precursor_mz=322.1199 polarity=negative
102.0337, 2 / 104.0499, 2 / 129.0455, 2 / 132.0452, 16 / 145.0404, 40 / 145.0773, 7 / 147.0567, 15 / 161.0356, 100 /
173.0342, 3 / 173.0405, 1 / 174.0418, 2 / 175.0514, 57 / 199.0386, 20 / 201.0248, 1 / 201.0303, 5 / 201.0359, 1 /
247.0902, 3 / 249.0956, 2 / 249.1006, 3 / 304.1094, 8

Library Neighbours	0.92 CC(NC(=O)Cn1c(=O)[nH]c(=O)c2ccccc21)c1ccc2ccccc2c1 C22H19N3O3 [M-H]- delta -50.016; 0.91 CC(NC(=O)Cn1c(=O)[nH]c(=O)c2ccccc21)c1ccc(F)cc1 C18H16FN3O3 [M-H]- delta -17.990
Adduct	[M-H]-
Neutral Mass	323.1270
Formula	C18H17N3O3
Fragments	304.1094 C18H14N3O2-; 201.0303 C10H5N2O3-; 175.0514 C9H7N2O2-; 173.0342 C9H5N2O2-; 161.0356 C8H5N2O2-; 147.0567 C8H7N2O-; 145.0404 C8H5N2O-; 132.0452 C8H6NO-
Neutral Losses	H2O (water) to 304.1094
Smiles	Cc1ccc(CNC(=O)Cn2c(=O)[nH]c(=O)c3ccccc32)cc1
Instrument	Bruker timsTOF Pro 2
Collision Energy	40 eV
Ccs	248.8
